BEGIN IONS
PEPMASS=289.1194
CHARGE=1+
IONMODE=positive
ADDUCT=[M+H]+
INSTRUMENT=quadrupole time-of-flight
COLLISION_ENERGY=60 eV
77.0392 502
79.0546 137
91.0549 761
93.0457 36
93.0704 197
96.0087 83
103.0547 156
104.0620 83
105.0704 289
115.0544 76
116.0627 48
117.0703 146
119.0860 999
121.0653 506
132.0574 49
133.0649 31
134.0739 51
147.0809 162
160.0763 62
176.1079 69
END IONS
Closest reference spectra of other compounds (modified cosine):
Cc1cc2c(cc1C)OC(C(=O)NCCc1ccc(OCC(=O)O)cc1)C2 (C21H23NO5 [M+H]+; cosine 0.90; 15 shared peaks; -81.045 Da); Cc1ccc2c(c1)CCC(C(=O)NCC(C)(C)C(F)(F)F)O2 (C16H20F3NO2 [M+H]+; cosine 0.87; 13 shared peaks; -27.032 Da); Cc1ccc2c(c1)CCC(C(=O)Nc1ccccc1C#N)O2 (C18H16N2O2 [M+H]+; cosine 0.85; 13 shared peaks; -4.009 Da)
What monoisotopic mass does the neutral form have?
288.1110
Give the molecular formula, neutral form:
C15H16N2O4
MS2 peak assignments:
147.0809 C10H11O+, 121.0653 C8H9O+, 119.0860 C9H11+, 105.0704 C8H9+, 103.0547 C8H7+, 93.0704 C7H9+, 91.0549 C7H7+, 77.0392 C6H5+
Fingerprint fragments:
91.0549 = benzyl/tropylium; 77.0392 = phenyl
Structure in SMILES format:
Cc1ccc2c(c1)CN(Cc1nc(C(=O)O)co1)CCO2
Which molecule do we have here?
2-[(7-methyl-2,3,4,5-tetrahydro-1,4-benzoxazepin-4-yl)methyl]-1,3-oxazole-4-carboxylic acid
